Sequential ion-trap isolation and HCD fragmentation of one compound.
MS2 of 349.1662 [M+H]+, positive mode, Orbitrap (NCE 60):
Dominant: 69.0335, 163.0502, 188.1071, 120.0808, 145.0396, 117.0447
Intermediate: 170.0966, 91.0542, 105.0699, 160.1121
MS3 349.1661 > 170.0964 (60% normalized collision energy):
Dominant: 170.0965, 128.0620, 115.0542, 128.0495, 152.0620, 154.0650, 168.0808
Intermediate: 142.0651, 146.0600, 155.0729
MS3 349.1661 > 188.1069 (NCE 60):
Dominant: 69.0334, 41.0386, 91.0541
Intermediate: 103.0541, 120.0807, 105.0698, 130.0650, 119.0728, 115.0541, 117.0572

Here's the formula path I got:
C20H21N4O2+ -(C8H9N3O2)-> C12H12N+
C20H21N4O2+ -(C8H7N3O)-> C12H14NO+
Elemental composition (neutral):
C20H20N4O2
Give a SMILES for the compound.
O=C(NC(CN1CCCC1=O)c1ccccc1)c1cccc2cn[nH]c12
What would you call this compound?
N-[2-(2-oxopyrrolidin-1-yl)-1-phenylethyl]-1H-indazole-7-carboxamide
